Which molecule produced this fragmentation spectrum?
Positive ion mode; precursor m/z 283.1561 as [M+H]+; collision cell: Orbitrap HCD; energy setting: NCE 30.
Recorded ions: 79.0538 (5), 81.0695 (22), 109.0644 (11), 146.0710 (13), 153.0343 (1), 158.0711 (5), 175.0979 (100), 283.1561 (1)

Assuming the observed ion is [M+H]+, M is 283.1561 - 1.0073 = 282.1488 Da.
With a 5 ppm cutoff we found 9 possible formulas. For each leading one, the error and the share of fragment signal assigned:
C13H19FN4O2 -1.3 ppm, 97%
C8H20ClFN8 +1.7 ppm, 78%
C16H18N4O +2.7 ppm, 100%
C15H23ClN2O -3.8 ppm, 25%
Formula C16H18N4O matches the most product ion signal (+2.7 ppm, 10 rings plus double bonds).
With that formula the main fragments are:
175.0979 C9H11N4+, loss of C7H8O
158.0711 C9H8N3+, loss of C7H11NO
146.0710 C8H8N3+, loss of C8H11NO
109.0644 C7H9O+, loss of C9H10N4
81.0695 C6H9+, loss of C10H10N4O
79.0538 C6H7+, loss of C10H12N4O
These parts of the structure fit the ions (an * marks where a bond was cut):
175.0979 *NCc1nncn1-c1ccccc1
158.0711 *Cc1nncn1-c1ccccc1
146.0710 *c1nncn1-c1ccccc1
109.0644 *C(=O)C1CC12CCC2
So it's C1C(C(=O)NCc2nncn2-c2ccccc2)C12CCC2, which fits C16H18N4O.
